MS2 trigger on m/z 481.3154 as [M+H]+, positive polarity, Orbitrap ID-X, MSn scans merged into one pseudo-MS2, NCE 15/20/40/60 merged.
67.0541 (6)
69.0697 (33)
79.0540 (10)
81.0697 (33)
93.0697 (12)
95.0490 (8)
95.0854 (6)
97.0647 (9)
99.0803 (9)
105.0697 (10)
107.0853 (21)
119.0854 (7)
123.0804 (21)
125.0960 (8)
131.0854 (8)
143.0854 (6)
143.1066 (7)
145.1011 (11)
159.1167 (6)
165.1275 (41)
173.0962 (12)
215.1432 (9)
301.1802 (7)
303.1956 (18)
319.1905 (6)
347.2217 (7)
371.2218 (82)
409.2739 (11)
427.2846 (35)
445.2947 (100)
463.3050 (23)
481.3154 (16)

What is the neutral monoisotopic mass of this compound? 480.3087. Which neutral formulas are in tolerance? C27H44O7 (-1.2 ppm), C20H44N6O5S (-2.6 ppm), C19H36F4N10 (+4.3 ppm); 41 CHNOPSFCl formulas within 5 ppm. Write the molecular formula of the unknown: C27H44O7. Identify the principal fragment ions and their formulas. 463.3050 C27H43O6+, 445.2947 C27H41O5+, 427.2846 C27H39O4+, 371.2218 C23H31O4+, 165.1275 C11H17O+, 123.0804 C8H11O+, 81.0697 C6H9+, 69.0697 C5H9+. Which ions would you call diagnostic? 69.0697 = prenyl cation. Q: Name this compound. 20-HYDROXYECDYSONE. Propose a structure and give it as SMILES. CC(C)(O)CCC(O)C(C)(O)C1CCC2(O)C3=CC(=O)C4CC(O)C(O)CC4(C)C3CCC12C. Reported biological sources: Rhaponticum carthamoides, Ajuga reptans, among others.
